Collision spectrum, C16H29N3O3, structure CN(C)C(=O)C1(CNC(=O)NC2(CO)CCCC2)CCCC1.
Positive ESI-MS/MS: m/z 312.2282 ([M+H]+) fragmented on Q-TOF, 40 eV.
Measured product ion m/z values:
| m/z (Th) | Int. % | assignment |
| --- | --- | --- |
| 267.171 | 5 | C14H23N2O3+ |
| 169.097 | 29 | C8H13N2O2+ |
| 141.102 | 21 | C7H13N2O+ |
| 126.092 | 100 | C7H12NO+ |
| 124.076 | 19 | C7H10NO+ |
| 116.108 | 6 | C6H14NO+ |
| 98.096 | 30 | C6H12N+ |
| 97.065 | 8 | C6H9O+ |
| 95.049 | 14 | C6H7O+ |
| 81.070 | 38 | C6H9+ |
| 79.054 | 7 | C6H7+ |
| 72.045 | 5 | C3H6NO+ |
